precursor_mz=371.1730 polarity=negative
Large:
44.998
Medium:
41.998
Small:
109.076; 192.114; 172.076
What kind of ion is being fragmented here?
[M+HCOO]-
Molecule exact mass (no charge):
326.1743
Candidate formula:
C18H22N4O2
Which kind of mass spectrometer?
Orbitrap ID-X
Which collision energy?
60% (normalized)
